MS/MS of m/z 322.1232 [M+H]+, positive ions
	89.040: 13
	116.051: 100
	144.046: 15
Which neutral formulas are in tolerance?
C11H18F2N5O2P (-2.2 ppm), C15H19N3O3S (+3.8 ppm), C17H17F2NO3 (-5.4 ppm), C12H15N7O4 (-8.2 ppm); 53 CHNOPSFCl formulas within 10 ppm
Provide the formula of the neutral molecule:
C15H19N3O3S
Report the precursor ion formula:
C15H20N3O3S+
Top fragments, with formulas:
144.046 C9H6NO+; 116.051 C8H6N+
Any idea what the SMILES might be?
CCNS(=O)(=O)C1CCN(C(=O)c2cccc3cc[nH]c23)C1
Instrument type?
Bruker timsTOF Pro 2
CE:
60 eV
